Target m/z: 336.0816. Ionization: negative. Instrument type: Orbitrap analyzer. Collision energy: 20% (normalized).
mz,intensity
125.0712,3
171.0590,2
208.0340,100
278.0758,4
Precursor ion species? [M-H]-. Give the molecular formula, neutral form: C15H16FN3O3S. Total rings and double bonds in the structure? 9. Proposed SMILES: c1(F)ccc(-c2nnc(SCC(=O)O)n2CC2CCCO2)cc1.
